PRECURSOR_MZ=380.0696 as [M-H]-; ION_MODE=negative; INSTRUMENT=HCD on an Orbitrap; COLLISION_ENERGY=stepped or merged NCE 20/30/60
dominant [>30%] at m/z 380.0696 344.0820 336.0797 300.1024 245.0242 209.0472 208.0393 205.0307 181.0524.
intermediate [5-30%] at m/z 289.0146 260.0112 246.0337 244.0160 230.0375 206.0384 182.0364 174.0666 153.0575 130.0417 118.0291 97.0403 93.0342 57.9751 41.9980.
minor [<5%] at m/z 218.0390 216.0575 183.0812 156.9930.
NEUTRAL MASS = 381.0768
PRECURSOR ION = C21H15ClNO4-
FRAGMENTS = 336.0797 C20H15ClNO2-; 300.1024 C20H14NO2-; 289.0146 C14H8ClNO4-
DIAGNOSTIC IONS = 41.9980 = cyanate
FORMULA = C21H16ClNO4
RDBE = 14
SMILES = O=C(Nc1ccc(Cl)c(C(=O)O)c1)c1ccc(OCc2ccccc2)cc1
